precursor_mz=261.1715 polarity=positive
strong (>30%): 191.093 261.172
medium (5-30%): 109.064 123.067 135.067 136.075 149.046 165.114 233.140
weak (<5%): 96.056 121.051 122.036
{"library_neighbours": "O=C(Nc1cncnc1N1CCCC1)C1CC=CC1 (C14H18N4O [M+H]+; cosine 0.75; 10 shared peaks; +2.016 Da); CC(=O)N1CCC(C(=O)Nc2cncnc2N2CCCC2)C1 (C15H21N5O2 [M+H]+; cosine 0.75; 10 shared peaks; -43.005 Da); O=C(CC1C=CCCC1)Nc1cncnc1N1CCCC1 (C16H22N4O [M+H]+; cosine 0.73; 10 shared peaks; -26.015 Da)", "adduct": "[M+H]+", "neutral_mass": "260.1637", "candidate_formulas": "C14H20N4O (+2.0 ppm), C11H21FN4O2 (-2.4 ppm), C13H24O5 (+7.1 ppm); 8 CHNOPSFCl formulas within 10 ppm", "formula": "C14H20N4O", "rdbe": "7", "smiles": "O=C(CC1CCC1)Nc1cncnc1N1CCCC1", "instrument": "Bruker timsTOF Pro 2", "collision_energy": "20/40/60 eV combined", "ccs": "165.2"}
